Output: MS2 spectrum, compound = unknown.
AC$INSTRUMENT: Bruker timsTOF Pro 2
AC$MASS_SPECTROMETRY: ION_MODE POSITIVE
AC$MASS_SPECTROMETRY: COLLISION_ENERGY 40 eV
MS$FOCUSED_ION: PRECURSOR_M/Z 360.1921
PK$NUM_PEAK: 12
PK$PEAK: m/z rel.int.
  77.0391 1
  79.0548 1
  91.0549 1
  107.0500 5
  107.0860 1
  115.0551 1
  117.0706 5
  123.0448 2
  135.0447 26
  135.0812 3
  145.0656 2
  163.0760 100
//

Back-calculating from [M+H]+, 360.1921 - 1.0073 yields a neutral mass of 359.1848 Da.
How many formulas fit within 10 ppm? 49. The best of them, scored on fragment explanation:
C19H25N3O4 +0.9 ppm, 100%
C12H25N9O2S -1.0 ppm, 100%
C16H26FN3O5 -2.3 ppm, 100%
C13H26N7O3P +3.8 ppm, 100%
C12H22FN9O3 +5.2 ppm, 100%
Rather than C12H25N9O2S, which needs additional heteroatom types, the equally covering C19H25N3O4 is selected (+0.9 ppm, RDBE 9).
Taking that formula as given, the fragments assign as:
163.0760 C10H11O2+, loss of C9H15N3O2
135.0447 C8H7O2+, loss of C11H19N3O2
117.0706 C9H9+, loss of C10H17N3O4
107.0500 C7H7O+, loss of C12H19N3O3
Substructure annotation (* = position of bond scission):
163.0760 *Cc1cccc2c1OCCCO2
Annotated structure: 1-[(3,4-dihydro-2H-1,5-benzodioxepin-6-yl)methyl]-3-[(3-methyl-1,2,4-oxadiazol-5-yl)methyl]piperidin-3-ol (C19H25N3O4), Cc1noc(CC2(O)CCCN(Cc3cccc4c3OCCCO4)C2)n1
